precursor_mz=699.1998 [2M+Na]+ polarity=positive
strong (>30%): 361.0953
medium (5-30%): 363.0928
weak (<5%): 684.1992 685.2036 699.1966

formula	C14H18N4O4S
rdbe	8
instrument	Bruker timsTOF Pro 2
collision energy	20/40/60 eV combined
ccs	238.8
